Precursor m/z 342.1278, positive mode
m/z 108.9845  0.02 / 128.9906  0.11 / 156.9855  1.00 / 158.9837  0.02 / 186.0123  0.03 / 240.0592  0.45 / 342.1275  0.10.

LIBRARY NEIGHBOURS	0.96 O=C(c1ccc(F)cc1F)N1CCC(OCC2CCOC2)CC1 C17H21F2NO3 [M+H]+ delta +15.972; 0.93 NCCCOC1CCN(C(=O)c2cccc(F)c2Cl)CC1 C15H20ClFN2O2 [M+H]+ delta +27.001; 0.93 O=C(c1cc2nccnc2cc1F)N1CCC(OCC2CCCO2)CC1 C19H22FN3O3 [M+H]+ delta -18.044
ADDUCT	[M+H]+
FORMULA	C17H21ClFNO3
NAME	1-(2-chloro-6-fluorobenzoyl)-4-[(oxolan-2-yl)methoxy]piperidine
SMILES	O=C(c1c(F)cccc1Cl)N1CCC(OCC2CCCO2)CC1
INSTRUMENT	Bruker timsTOF Pro 2
COLLISION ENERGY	stepped 20/40/60 eV
CCS	170.0
